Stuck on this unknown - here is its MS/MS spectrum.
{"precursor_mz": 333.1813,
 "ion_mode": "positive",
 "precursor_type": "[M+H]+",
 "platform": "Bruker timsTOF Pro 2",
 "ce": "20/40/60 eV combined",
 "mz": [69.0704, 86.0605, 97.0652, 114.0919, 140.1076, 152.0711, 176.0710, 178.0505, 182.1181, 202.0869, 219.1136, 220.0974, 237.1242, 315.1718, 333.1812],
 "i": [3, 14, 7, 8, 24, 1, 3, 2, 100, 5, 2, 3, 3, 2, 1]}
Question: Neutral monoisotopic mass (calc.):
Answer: 332.1736
Question: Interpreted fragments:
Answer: 220.0974 C12H14NO3+; 202.0869 C12H12NO2+; 182.1181 C10H16NO2+; 176.0710 C10H10NO2+; 140.1076 C8H14NO+; 114.0919 C6H12NO+; 97.0652 C6H9O+; 86.0605 C4H8NO+
Question: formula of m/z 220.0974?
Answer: C12H14NO3+
Question: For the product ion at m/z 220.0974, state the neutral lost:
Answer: C6H11NO
Question: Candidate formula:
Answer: C18H24N2O4
Question: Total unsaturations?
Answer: 8
Question: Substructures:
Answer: carboxylic acid; amide; benzene ring
Question: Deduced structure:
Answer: Cc1ccc(C(=O)O)cc1NC(=O)CC(C)NC(=O)C1CCCC1
